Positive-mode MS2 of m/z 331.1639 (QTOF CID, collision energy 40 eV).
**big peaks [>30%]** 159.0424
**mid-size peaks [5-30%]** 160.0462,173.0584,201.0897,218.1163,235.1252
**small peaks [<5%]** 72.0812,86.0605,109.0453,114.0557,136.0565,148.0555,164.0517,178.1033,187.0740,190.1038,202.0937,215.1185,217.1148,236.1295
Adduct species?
[M+H]+
Composition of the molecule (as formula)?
C16H21F3N2O2
Annotated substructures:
amide; benzene ring; trifluoromethyl
Any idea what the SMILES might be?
CCC(=O)NCC(=O)NCC(C)(C)c1cccc(C(F)(F)F)c1
Proper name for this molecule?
N-[({2-methyl-2-[3-(trifluoromethyl)phenyl]propyl}carbamoyl)methyl]propanamide
